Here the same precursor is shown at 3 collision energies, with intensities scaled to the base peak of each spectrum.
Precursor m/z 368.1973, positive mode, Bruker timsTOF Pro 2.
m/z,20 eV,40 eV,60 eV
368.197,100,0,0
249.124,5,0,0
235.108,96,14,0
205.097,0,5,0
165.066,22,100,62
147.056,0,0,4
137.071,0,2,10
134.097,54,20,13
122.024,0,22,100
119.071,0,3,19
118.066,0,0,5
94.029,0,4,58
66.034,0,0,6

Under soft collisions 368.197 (C21H26N3O3+) leads; under hard collisions 122.024 (C6H4NO2+) leads.
Question: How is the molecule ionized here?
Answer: [M+H]+
Question: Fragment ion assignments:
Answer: 235.108 C12H15N2O3+, 165.066 C8H9N2O2+, 134.097 C9H12N+, 122.024 C6H4NO2+, 94.029 C5H4NO+
Question: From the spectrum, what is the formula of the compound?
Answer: C21H25N3O3
Question: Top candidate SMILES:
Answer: CN1CCN(C(=O)c2ccnc(OC3CCOC3)c2)C(c2ccccc2)C1
